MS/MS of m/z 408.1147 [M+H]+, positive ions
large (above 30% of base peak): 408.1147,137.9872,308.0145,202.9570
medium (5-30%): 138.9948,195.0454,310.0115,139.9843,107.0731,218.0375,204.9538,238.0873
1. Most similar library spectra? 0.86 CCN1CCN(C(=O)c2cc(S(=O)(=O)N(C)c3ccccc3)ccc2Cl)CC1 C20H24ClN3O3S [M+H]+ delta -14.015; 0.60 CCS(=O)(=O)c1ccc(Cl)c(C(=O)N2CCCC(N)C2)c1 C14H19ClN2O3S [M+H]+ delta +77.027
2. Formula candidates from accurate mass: C19H22ClN3O3S (+0.9 ppm), C15H23FN3O5PS (-1.4 ppm), C13H23F2NO9S (+3.1 ppm), C15H15F2N9OS (-3.5 ppm); 177 CHNOPSFCl formulas within 10 ppm
3. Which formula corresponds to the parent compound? C19H22ClN3O3S
4. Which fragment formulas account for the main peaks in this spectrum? 308.0145 C14H11ClNO3S+; 202.9570 C7H4ClO3S+; 138.9948 C7H4ClO+; 107.0731 C7H9N+
5. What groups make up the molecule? amide; tertiary amine; aniline nitrogen; sulfonamide; benzene ring; piperazine; aryl chloride
6. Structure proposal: CN1CCN(C(=O)c2cc(S(=O)(=O)N(C)c3ccccc3)ccc2Cl)CC1
7. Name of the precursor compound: 4-chloro-N-methyl-3-(4-methylpiperazine-1-carbonyl)-N-phenylbenzene-1-sulfonamide
8. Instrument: Bruker timsTOF Pro 2
9. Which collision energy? stepped 20/40/60 eV
10. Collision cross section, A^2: 199.6
